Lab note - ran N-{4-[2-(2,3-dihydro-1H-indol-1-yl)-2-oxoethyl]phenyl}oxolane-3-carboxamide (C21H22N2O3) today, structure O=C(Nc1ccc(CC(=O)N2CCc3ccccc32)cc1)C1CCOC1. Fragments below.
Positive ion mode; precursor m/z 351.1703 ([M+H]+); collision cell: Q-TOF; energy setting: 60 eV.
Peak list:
strong (>30%): 120.081 118.066 106.066
medium (5-30%): 146.061 143.074 128.050 119.073 91.055 77.039
weak (<5%): 130.065 103.054 79.055
